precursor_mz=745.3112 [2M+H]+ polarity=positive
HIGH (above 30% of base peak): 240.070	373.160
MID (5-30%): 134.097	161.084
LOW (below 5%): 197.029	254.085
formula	C20H24N2O3S
fragments	240.070 C11H14NO3S+, 134.097 C9H12N+
smiles	CN1CCN(C(=O)c2ccc(CS(C)(=O)=O)cc2)C(c2ccccc2)C1
instrument	Bruker timsTOF Pro 2
collision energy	20/40/60 eV combined
ccs	264.7
